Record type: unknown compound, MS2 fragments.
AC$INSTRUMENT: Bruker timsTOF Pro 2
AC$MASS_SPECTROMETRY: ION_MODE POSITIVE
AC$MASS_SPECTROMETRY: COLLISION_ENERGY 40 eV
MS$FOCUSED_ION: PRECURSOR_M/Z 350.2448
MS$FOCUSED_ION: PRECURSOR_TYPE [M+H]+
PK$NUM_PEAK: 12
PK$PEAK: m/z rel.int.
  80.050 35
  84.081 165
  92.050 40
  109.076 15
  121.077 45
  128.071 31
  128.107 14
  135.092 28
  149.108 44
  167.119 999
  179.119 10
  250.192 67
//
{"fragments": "250.192 C14H24N3O+; 167.119 C9H15N2O+; 149.108 C9H13N2+; 121.077 C7H9N2+; 84.081 C5H10N+", "neutral_losses": "C5H8O2 (a Boc group, as isobutene + CO2) to 250.192", "formula": "C19H31N3O3", "rdbe": "6", "smiles": "CC(C)(C)OC(=O)N1CCC(N(CCCO)Cc2ccccn2)CC1"}
